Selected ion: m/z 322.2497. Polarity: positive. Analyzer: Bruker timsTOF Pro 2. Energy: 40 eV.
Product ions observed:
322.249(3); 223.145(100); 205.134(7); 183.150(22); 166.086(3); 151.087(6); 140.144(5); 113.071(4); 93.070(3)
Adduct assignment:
[M+H]+
Determine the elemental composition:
C18H31N3O2
Key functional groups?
alcohol; tertiary amine; urea; pyrrolidine
In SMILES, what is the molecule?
C(C)(CN1CCCCCC1)NC(=O)N1CC2CC3CC2C1C3O
